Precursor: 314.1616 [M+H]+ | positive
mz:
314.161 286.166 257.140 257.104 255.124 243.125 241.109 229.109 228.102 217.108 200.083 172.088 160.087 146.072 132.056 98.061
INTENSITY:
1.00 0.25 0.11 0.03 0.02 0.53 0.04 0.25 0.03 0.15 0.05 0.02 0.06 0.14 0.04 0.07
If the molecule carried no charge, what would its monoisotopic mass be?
313.1539
Which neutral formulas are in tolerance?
C16H19N5O2 (+1.4 ppm), C11H22F3N5S (-1.5 ppm), C12H24FNO7 (+2.1 ppm), C10H24ClN5O4 (+8.4 ppm); 26 CHNOPSFCl formulas within 10 ppm
Proposed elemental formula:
C16H19N5O2
What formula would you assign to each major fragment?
286.166 C15H20N5O+, 243.125 C13H15N4O+, 229.109 C12H13N4O+, 217.108 C11H13N4O+, 146.072 C8H8N3+
Precursor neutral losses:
CO (carbon monoxide) to 286.166
Contained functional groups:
lactam; pyridine; piperazine; pyrimidine
Compound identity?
6-ethyl-2-[6-(4-methyl-3-oxopiperazin-1-yl)pyridin-3-yl]-3,4-dihydropyrimidin-4-one
Give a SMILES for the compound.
CCc1cc(=O)[nH]c(-c2ccc(N3CCN(C)C(=O)C3)nc2)n1
Instrument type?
Bruker timsTOF Pro 2
Which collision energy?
stepped 20/40/60 eV
Collision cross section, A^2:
180.4
